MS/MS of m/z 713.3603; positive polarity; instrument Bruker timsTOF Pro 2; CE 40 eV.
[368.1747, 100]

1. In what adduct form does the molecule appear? [2M+Na]+
2. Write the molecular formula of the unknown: C19H24FN3O2
3. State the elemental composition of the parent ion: C38H48F2N6NaO4+
4. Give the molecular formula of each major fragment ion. 368.1747 C19H24FN3NaO2+
